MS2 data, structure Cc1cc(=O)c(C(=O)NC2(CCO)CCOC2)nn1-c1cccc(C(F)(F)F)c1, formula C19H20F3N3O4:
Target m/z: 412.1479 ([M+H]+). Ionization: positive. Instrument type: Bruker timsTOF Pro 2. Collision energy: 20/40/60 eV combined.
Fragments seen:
above 30% of base peak: 253.060 [C12H8F3N2O+], 280.070 [C13H9F3N3O+], 281.057, 298.081 [C13H11F3N3O2+], 394.139 [C19H19F3N3O3+], 412.149 [C19H21F3N3O4+]. 5-30%: 299.072.
